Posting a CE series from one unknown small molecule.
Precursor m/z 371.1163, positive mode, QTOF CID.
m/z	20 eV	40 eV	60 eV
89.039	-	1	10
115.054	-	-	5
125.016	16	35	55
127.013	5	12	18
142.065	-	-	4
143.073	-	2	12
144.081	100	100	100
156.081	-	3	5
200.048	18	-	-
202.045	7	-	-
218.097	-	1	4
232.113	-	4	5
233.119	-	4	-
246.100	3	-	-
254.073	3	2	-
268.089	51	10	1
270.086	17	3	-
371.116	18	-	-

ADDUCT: [M+H]+
FRAGMENTS: 200.048 C9H11ClNO2+; 144.081 C10H10N+; 143.073 C10H9N+; 125.016 C7H6Cl+
FORMULA: C20H19ClN2O3
SMILES: Cc1cccc2[nH]cc(CC(=O)N(CC(=O)O)Cc3ccc(Cl)cc3)c12
NAME: 2-{N-[(4-chlorophenyl)methyl]-2-(4-methyl-1H-indol-3-yl)acetamido}acetic acid
